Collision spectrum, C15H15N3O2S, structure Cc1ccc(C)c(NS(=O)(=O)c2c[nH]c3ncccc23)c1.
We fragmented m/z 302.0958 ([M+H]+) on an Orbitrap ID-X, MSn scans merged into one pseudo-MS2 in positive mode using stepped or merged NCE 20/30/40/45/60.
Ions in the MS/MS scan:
>30% | 106.065 [C7H8N+], 118.052 [C7H6N2+], 121.088 [C8H11N+], 302.096 [C15H16N3O2S+]
5-30% | 62.018, 63.023, 64.031, 79.054, 91.041, 95.049, 96.044, 120.081 [C8H10N+], 133.039, 174.091
<5% | 181.007 [C7H5N2O2S+]
